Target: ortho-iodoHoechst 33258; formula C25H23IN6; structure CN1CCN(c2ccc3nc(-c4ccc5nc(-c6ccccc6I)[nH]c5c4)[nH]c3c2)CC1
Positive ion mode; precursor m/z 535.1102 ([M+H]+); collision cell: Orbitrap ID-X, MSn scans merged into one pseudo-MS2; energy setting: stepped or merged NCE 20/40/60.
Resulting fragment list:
58.065 23 C3H8N+
70.065 52 C4H8N+
71.073 25 C4H9N+
179.060 23
206.071 26
220.087 21
309.114 20 C20H13N4+
310.121 79 C20H14N4+
323.126 20
337.132 84 C21H15N5+
338.140 37 C21H16N5+
349.132 19 C22H15N5+
350.140 20 C22H16N5+
351.148 32 C22H17N5+
408.206 23 C25H24N6+
535.109 100 C25H24IN6+
